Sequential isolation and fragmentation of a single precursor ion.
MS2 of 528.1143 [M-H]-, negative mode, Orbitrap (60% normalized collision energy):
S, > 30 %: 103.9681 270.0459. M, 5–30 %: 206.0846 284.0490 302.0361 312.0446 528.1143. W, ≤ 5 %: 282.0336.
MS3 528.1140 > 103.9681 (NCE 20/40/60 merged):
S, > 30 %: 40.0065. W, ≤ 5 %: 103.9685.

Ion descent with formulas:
C29H23ClN3O3S- -(C28H23ClNO)-> CN2O2S-
1. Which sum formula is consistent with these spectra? C29H24ClN3O3S
2. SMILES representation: Cc1ccc(CN(Cc2ccc(-c3ccccc3S(=O)(=O)NC#N)cc2)C(=O)c2ccccc2Cl)cc1
